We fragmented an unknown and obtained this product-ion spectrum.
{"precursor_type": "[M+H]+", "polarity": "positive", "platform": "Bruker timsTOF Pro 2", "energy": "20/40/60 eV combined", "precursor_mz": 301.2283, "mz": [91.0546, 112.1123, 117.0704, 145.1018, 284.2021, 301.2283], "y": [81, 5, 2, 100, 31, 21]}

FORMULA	C19H28N2O
SMILES	CC1(C)CN(C(=O)C2(c3ccccc3)CCCC2)CCC1N
